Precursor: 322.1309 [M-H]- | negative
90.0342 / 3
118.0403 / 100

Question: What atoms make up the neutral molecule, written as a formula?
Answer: C17H17N5O2
Question: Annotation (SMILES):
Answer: c1cccc2nnn(C(C)C(=O)NN=Cc3cccc(OC)c3)c12
Question: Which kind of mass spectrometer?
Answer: Orbitrap ID-X
Question: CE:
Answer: NCE 60%
